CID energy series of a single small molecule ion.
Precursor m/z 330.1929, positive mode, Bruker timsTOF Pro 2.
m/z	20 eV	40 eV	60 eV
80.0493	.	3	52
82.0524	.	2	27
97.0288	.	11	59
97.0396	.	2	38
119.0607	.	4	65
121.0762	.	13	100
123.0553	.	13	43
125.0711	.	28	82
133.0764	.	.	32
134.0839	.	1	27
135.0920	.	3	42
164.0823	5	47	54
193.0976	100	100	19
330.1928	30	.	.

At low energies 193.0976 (C10H13N2O2+) dominates the spectrum; 121.0762 (C7H9N2+) does so at high energies.
Question: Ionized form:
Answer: [M+H]+
Question: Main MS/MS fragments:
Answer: 193.0976 C10H13N2O2+; 164.0823 C8H10N3O+; 135.0920 C8H11N2+; 134.0839 C8H10N2+; 133.0764 C8H9N2+; 125.0711 C6H9N2O+; 123.0553 C6H7N2O+; 121.0762 C7H9N2+
Question: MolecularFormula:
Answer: C17H23N5O2
Question: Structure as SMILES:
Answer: n1(CC)ccnc1C1OCCC1C(=O)Nc1cc(CC)nc(C)n1
